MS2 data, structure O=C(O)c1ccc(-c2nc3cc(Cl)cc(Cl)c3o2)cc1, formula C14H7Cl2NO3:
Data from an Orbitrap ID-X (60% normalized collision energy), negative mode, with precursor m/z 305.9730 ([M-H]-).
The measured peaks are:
peak 190.0291 I=0.31 (C13H4NO-); peak 226.0054 I=1.00 (C13H5ClNO-); peak 235.9662 I=0.40
